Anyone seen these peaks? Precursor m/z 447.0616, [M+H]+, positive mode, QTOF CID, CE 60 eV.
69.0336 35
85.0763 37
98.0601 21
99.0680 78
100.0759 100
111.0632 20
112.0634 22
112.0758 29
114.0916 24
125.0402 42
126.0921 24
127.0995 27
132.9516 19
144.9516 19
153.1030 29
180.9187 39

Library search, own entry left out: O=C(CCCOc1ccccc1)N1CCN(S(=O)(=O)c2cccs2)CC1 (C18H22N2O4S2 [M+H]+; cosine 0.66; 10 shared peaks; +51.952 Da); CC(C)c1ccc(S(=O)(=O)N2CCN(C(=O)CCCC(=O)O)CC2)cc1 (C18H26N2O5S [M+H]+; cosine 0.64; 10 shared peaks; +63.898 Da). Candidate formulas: C18H20ClFN2O4S2 (+1.4 ppm), C24H15O7P (-2.7 ppm), C24H7FN6O3 (-4.6 ppm), C19H10F4N6OS (-6.7 ppm), C17H17F2N2O6PS (+6.8 ppm); 397 CHNOPSFCl formulas within 10 ppm. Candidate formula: C18H20ClFN2O4S2. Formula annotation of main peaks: 127.0995 C7H13NO+, 125.0402 C7H6FO+, 114.0916 C6H12NO+, 112.0758 C6H10NO+, 100.0759 C5H10NO+, 99.0680 C5H9NO+, 85.0763 C4H9N2+, 69.0336 C4H5O+. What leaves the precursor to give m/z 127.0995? C11H8ClFNO3S2. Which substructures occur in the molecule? amide, sulfonamide, benzene ring, piperazine, thiophene, aryl fluoride, aryl chloride. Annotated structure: O=C(CCCOc1ccc(F)cc1)N1CCN(S(=O)(=O)c2ccc(Cl)s2)CC1. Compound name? 1-{4-[(5-chlorothiophen-2-yl)sulfonyl]piperazin-1-yl}-4-(4-fluorophenoxy)butan-1-one.
